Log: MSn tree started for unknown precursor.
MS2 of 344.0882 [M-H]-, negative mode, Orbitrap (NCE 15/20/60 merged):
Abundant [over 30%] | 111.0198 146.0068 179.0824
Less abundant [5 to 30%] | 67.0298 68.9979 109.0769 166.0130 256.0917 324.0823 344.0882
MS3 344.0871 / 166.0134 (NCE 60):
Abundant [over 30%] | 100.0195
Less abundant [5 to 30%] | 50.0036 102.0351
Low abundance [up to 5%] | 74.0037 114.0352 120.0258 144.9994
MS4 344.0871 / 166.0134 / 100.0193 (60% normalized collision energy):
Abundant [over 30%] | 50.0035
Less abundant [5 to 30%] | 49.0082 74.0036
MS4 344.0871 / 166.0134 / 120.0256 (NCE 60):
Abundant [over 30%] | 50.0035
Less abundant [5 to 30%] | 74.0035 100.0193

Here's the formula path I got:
C17H15FN3O2S-, minus C9H10N2O2 gives C8H5FNS-, minus CH3FS gives C7H2N-
C17H15FN3O2S-, minus C9H10N2O2 gives C8H5FNS-, minus CH2S gives C7H3FN-
1. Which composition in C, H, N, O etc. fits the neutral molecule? C17H16FN3O2S
2. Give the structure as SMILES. n1(C2CCCC2)c(SCc2cc(C#N)ccc2F)nc(O)cc1=O
